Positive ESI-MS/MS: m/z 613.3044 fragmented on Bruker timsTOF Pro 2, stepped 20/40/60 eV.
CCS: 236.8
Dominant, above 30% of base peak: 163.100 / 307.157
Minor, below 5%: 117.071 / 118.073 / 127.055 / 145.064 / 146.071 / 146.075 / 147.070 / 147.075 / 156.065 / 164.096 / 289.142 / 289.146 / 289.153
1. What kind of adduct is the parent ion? [2M+H]+
2. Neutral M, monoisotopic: 306.1481
3. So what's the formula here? C18H18N4O
4. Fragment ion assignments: 307.157 C18H19N4O+; 163.100 C8H11N4+; 146.071 C8H8N3+
5. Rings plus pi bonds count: 12
6. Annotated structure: O=C(NCCc1nnc2ccccn12)C1CC1c1ccccc1
